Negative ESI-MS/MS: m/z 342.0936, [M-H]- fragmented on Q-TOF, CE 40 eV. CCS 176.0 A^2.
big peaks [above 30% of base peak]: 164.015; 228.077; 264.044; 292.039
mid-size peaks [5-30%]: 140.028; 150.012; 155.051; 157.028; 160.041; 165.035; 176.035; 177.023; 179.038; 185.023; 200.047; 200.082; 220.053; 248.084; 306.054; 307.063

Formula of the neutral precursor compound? C14H18FN3O4S. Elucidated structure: COc1cc(F)c(S(=O)(=O)Nc2ccnn2C(C)C)cc1OC. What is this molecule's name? 2-fluoro-4,5-dimethoxy-N-[1-(propan-2-yl)-1H-pyrazol-5-yl]benzene-1-sulfonamide.
